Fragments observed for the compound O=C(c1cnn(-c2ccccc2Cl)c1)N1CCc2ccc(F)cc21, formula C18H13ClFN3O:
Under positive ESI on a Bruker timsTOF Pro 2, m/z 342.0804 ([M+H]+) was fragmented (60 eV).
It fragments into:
major, above 30% of base peak: 111.000	114.034	123.000	138.011	142.053	150.011	205.017 | moderate, 5-30%: 115.042	141.045	146.041	177.022	178.008
CCS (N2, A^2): 179.2
